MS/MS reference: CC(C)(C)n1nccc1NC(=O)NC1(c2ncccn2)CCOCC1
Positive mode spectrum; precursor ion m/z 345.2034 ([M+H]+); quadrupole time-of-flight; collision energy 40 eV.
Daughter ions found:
[[163.088,47%]|[145.077,3%]|[135.093,8%]|[133.077,87%]|[118.053,7%]|[110.036,100%]|[84.056,7%]|[82.040,3%]]
